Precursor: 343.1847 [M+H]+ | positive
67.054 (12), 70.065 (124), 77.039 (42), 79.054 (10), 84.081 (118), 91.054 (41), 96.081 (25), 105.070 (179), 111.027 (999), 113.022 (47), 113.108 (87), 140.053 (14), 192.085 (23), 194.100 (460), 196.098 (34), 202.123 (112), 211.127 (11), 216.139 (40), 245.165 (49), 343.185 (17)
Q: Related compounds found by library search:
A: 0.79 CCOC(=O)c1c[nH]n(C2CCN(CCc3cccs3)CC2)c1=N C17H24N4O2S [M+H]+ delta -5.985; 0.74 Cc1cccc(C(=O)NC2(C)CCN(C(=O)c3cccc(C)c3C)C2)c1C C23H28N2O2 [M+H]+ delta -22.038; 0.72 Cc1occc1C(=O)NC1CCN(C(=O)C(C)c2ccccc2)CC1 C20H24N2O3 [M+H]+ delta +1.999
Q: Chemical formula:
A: C20H26N2OS
Q: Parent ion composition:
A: C20H27N2OS+
Q: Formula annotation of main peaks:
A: 194.100 C11H16NS+; 111.027 C6H7S+; 105.070 C8H9+
Q: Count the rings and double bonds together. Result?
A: 9
Q: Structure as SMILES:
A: O=C(CCc1ccccc1)NC1CCN(CCc2cccs2)CC1
Q: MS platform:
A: Bruker timsTOF Pro 2
Q: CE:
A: 40 eV
Q: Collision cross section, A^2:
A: 179.0
